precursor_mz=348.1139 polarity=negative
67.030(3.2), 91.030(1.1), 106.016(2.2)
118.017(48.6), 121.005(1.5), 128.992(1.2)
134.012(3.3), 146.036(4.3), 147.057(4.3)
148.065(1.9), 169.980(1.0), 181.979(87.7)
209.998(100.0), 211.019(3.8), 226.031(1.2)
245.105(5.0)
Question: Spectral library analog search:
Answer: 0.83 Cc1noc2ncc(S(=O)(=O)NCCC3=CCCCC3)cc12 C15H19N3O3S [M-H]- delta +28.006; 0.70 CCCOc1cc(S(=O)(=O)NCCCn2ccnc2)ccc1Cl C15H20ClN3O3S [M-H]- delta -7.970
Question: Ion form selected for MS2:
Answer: [M-H]-
Question: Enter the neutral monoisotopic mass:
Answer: 349.1209
Question: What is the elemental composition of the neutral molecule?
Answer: C15H19N5O3S
Question: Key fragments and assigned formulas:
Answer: 211.019 C8H7N2O3S-; 209.998 C7H4N3O3S-; 147.057 C8H7N2O-; 67.030 C3H3N2-
Question: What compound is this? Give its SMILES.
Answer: CCc1noc2ncc(S(=O)(=O)NCC(C)Cn3cccn3)cc12
Question: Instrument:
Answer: Bruker timsTOF Pro 2
Question: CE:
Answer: 40 eV
Question: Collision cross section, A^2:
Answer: 184.2
